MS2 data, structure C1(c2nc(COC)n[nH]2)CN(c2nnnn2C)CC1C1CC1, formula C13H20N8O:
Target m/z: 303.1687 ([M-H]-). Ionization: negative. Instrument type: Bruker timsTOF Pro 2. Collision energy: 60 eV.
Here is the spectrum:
MZ: [92.051,105.046,106.067,132.059,133.075,146.073,147.081,148.089,160.086,178.098,192.118,219.123]
intensity: [20,58,25,14,42,82,57,100,16,98,16,18]
label: [null,null,"C7H8N-",null,"C8H9N2-","C8H8N3-",null,"C8H10N3-","C9H10N3-","C9H12N3O-",null,null]
Collision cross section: 176.3
